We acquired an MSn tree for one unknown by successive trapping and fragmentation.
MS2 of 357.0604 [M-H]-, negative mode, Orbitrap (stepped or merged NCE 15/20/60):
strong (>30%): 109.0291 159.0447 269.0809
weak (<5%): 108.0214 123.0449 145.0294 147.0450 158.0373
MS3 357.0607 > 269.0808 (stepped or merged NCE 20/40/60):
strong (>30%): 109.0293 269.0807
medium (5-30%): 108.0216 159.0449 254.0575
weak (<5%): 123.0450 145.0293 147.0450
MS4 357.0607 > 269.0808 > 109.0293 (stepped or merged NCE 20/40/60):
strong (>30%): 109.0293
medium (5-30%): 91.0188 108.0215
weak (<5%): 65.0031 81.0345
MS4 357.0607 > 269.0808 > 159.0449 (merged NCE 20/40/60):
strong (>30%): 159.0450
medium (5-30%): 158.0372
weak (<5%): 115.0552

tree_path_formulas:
C18H13O8- -(C2O4)-> C16H13O4- -(C10H8O2)-> C6H5O2-
C18H13O8- -(C2O4)-> C16H13O4- -(C6H6O2)-> C10H7O2-
1. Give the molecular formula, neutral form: C18H14O8
2. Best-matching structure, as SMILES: C(=O)(O)C(=Cc1ccc(O)c(O)c1)c1c(C=CC(=O)O)ccc(O)c1O
